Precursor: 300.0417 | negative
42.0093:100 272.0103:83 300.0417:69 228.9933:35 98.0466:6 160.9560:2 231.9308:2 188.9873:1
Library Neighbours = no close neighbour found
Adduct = [M-H]-
Formula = C11H13Cl2N5O
Neutral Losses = C2H4 (ethylene) to 272.0103
Smiles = CCOc1c(Cl)cc(Cl)cc1CNc1nnnn1C
Instrument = Orbitrap ID-X
Collision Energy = NCE 15
